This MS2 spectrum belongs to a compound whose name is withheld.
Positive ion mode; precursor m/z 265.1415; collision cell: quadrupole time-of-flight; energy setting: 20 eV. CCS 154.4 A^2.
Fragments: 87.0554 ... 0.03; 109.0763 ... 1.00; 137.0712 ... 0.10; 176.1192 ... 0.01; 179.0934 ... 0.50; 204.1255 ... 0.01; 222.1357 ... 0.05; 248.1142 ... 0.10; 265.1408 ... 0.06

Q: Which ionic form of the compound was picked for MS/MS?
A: [M+H]+
Q: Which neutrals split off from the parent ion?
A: H3N (ammonia) to 248.1142; CHNO (isocyanic acid) to 222.1357
Q: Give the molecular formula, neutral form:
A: C11H16N6O2
Q: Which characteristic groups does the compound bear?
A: urea, pyrazole
Q: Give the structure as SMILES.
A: Cc1cc(C)n(Cc2nc(C(C)NC(N)=O)no2)n1
Q: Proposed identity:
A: (1-{5-[(3,5-dimethyl-1H-pyrazol-1-yl)methyl]-1,2,4-oxadiazol-3-yl}ethyl)urea
